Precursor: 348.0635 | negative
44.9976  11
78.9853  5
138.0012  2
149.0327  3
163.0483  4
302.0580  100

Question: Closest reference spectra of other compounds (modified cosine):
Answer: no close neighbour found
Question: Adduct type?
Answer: [M+HCOO]-
Question: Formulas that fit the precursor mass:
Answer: C12H12F3N3OS (-0.1 ppm), C17H9N3O3 (+3.0 ppm), C16H14ClNO3 (-3.0 ppm), C11H11F2N3O5 (-4.6 ppm), C8H14N7O2PS (-4.7 ppm); 26 CHNOPSFCl formulas within 5 ppm
Question: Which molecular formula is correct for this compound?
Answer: C12H12F3N3OS
Question: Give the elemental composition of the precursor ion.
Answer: C13H13F3N3O3S-
Question: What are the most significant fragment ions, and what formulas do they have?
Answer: 302.0580 C12H11F3N3OS-, 163.0483 C6H6F3N2-
Question: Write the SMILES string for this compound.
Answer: c1c(C(F)(F)F)nn(CC(=O)NCc2cccs2)c1C
Question: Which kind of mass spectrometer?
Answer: Orbitrap ID-X
Question: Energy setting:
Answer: NCE 20
